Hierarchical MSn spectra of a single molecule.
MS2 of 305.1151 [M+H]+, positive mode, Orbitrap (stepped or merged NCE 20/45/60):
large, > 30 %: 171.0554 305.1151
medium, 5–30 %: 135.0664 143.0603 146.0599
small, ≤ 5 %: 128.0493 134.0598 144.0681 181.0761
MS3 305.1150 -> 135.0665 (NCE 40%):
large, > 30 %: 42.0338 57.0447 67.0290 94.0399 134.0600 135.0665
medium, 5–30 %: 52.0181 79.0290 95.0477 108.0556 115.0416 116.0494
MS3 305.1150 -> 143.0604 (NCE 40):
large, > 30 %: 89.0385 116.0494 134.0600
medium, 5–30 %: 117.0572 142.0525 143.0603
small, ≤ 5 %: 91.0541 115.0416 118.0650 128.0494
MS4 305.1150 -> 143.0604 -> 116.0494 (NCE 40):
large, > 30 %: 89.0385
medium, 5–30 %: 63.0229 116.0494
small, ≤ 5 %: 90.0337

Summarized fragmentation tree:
C16H13N6O+ -(C10H6N2O)-> C6H7N4+
C16H13N6O+ -(C7H6N4O)-> C9H7N2+ -(CHN)-> C8H6N+
FORMULA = C16H12N6O
SMILES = Cc1nnc2ccc(C(=O)Nc3cccc4ncccc34)nn12
